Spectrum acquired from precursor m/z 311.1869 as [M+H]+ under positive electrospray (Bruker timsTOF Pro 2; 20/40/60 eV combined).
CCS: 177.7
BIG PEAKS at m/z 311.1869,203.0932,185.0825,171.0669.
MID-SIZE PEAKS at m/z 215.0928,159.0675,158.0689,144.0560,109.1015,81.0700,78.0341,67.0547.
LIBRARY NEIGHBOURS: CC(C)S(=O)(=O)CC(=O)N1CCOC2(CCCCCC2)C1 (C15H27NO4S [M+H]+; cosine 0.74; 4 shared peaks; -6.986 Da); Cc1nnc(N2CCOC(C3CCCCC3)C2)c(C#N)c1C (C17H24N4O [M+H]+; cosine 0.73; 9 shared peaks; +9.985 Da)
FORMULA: C18H22N4O
FRAGMENTS: 203.0932 C10H11N4O+; 185.0825 C10H9N4+; 171.0669 C9H7N4+; 144.0560 C8H6N3+; 109.1015 C8H13+
RDBE: 10
SMILES: c12ccccn1c(C#N)c(N1CCOC3(CCCCCC3)C1)n2
